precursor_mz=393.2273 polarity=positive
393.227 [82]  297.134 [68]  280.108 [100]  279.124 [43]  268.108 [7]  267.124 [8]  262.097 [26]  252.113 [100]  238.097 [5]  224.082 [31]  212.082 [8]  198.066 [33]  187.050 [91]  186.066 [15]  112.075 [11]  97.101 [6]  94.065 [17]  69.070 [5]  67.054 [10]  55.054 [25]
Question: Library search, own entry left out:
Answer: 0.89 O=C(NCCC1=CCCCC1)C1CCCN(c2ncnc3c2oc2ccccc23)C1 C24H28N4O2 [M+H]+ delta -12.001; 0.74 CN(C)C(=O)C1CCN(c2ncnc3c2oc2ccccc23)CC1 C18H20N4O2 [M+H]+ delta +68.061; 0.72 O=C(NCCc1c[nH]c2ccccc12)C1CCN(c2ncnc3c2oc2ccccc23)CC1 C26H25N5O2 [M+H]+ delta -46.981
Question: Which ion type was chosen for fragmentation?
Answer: [M+H]+
Question: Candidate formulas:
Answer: C15H29F5N4O2 (-2.7 ppm), C23H28N4O2 (-3.1 ppm), C14H30FN8O2P (-3.3 ppm), C15H29FN6O5 (+4.3 ppm), C10H27F3N10O3 (-5.0 ppm); 30 CHNOPSFCl formulas within 5 ppm
Question: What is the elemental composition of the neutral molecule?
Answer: C23H28N4O2
Question: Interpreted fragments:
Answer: 297.134 C16H17N4O2+; 280.108 C16H14N3O2+; 279.124 C16H15N4O+; 262.097 C16H12N3O+; 252.113 C15H14N3O+; 224.082 C13H10N3O+; 198.066 C11H8N3O+; 55.054 C4H7+
Question: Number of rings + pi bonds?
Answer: 12
Question: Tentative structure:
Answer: O=C(NC1CCCCCC1)C1CCCN(c2ncnc3c2oc2ccccc23)C1
Question: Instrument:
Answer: Orbitrap ID-X
Question: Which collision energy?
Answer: NCE 60
